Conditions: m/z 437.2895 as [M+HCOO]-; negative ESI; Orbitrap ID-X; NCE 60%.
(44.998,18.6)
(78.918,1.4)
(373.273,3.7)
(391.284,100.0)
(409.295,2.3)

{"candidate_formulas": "C25H41FS (0.0 ppm), C18H41N4O3P (-0.8 ppm), C20H36N6O2 (+3.4 ppm), C24H40O4 (-3.5 ppm); 9 CHNOPSFCl formulas within 5 ppm", "formula": "C24H40O4", "fragments": "391.284 C24H39O4-; 373.273 C24H37O3-; 44.998 CHO2-", "class": "Steroids and steroid derivatives / Bile acids, alcohols and derivatives", "np_class": "Terpenoids; Steroids; Cholane steroids", "smiles": "C12CC(O)CCC1(C)C1CCC3(C)C(C(C)CCC(=O)O)CCC3C1C(O)C2"}
